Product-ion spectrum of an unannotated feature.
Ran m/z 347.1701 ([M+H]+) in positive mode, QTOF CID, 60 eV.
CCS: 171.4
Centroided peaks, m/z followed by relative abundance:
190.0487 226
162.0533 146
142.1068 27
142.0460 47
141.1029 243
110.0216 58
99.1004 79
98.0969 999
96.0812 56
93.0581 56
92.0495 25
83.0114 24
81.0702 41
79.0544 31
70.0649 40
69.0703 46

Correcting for [M+H]+, the parent compound comes out at 347.1701 - 1.0073 = 346.1628 Da.
Of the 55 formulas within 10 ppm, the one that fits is C15H21F3N4O2 (+3.4 ppm, RDBE 6).
Going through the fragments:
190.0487 C8H7F3NO+, loss of C7H15N3O
162.0533 C7H7F3N+, loss of C8H15N3O2
142.0460 C7H6F2N+, loss of C8H16FN3O2
141.1029 C7H13N2O+, loss of C8H9F3N2O
98.0969 C6H12N+, loss of C9H10F3N3O2
96.0812 C6H10N+, loss of C9H12F3N3O2
81.0702 C6H9+, loss of C9H13F3N4O2
70.0649 C4H8N+, loss of C11H14F3N3O2
69.0703 C5H9+, loss of C10H13F3N4O2
For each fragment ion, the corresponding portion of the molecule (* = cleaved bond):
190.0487 *Cc1ccc(OCC(F)(F)F)nc1
141.1029 *C(=O)NCC1CCNCC1
98.0969 *CC1CCNCC1
96.0812 *CC1CCNCC1
So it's N(Cc1ccc(OCC(F)(F)F)nc1)C(=O)NCC1CCNCC1, which fits C15H21F3N4O2.
